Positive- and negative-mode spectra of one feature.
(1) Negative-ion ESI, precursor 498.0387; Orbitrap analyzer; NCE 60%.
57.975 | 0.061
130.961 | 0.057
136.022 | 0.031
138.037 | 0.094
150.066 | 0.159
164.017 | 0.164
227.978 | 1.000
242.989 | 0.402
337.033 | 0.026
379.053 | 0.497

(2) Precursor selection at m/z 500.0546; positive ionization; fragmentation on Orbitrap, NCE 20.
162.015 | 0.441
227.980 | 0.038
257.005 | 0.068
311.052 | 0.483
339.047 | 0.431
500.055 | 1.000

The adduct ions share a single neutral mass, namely 499.0460 from 498.0387 as [M-H]-, 499.0473 from 500.0546 as [M+H]+.
Neutral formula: C18H21N5O4S4
Assigned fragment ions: from the [M+H]+ precursor, 339.047 C14H15N2O4S2+; 311.052 C13H15N2O3S2+; 257.005 C9H9N2O3S2+; 162.015 C4H8N3S2+
Top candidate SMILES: CCSc1nnc(NC(=O)C2CCN(S(=O)(=O)c3ccc4c(c3)sc(=O)n4C)CC2)s1
